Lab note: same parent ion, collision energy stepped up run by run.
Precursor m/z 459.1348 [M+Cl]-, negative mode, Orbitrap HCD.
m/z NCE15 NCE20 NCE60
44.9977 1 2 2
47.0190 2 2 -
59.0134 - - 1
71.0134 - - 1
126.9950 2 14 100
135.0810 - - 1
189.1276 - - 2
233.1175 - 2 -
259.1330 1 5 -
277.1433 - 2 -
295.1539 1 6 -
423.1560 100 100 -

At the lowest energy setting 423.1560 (C22H28ClO6-) is the base peak; at the highest, 126.9950 (C6H4ClO-) is.
1. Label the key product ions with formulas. 423.1560 C22H28ClO6-, 126.9950 C6H4ClO-
2. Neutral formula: C22H29ClO6
3. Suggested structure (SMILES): O=C(O)CCCC=CCC1C(O)CC(O)C1C=CC(O)COc1cccc(Cl)c1
4. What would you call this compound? cloprostenol
